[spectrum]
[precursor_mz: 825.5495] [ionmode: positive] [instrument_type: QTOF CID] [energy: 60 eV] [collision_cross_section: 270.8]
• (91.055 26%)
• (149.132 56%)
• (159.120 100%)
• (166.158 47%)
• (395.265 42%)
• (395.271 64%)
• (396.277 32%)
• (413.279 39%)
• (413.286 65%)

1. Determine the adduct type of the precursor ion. [2M+H]+
2. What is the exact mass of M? 412.2726
3. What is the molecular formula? C25H36N2O3
4. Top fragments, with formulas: 413.279 C25H37N2O3+; 166.158 C11H20N+; 149.132 C11H17+
5. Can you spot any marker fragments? 91.055 = benzyl/tropylium
6. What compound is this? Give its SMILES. CC1CCC(O)C(C2CCCN2C(=O)C(=O)NC2CCCC(c3ccccc3)C2)C1
